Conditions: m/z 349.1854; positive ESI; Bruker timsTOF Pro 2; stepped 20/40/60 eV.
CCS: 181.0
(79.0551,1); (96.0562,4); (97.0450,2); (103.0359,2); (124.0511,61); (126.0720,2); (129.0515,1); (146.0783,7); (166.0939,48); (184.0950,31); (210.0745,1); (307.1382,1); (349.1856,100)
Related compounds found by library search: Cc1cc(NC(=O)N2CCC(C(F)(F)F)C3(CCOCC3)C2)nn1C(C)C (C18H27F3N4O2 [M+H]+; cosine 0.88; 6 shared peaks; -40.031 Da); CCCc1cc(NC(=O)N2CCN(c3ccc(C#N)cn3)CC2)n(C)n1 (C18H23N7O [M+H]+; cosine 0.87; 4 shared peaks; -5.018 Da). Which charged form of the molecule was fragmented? [M+H]+. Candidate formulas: C15H23F3N4O2 (+2.3 ppm), C15H26F2N4OS (-4.1 ppm), C10H24ClF3N8 (+4.8 ppm), C10H21F5N8 (-8.1 ppm), C18H20N8 (-8.5 ppm); 43 CHNOPSFCl formulas within 10 ppm. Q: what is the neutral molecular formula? C15H23F3N4O2. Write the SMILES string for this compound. C(C)(C)n1nc(NC(=O)N2CCCC(O)(C(F)(F)F)CC2)cc1C.
